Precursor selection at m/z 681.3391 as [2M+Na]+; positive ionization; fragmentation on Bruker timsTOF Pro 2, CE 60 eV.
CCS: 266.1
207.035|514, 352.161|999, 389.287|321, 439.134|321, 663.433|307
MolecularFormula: C18H23N3O3. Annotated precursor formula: C36H46N6NaO6+. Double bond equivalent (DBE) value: 9.
